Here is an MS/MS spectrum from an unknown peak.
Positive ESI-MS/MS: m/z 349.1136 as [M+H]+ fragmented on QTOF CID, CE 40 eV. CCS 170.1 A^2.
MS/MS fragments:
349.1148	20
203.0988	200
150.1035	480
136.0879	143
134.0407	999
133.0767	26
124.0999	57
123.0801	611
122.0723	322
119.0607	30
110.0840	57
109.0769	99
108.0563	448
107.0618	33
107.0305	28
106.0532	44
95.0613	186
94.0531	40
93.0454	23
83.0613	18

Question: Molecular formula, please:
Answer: C16H17FN4O2S
Question: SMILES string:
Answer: C1CC(c2cnn(C)c2)N(S(=O)(=O)Cc2cc(C#N)ccc2F)C1
